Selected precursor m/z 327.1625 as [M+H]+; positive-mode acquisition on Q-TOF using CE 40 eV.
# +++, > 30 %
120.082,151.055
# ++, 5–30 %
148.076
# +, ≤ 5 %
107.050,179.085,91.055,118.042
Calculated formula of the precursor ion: C18H20FN4O+. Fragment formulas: 148.076 C9H10NO+; 107.050 C7H7O+. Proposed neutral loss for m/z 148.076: C9H10FN3. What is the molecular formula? C18H19FN4O. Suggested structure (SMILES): CCn1c(NCc2ccc(C(=O)NC)cc2)nc2cc(F)ccc21. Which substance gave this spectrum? 4-{[(1-ethyl-5-fluoro-1H-1,3-benzodiazol-2-yl)amino]methyl}-N-methylbenzamide.
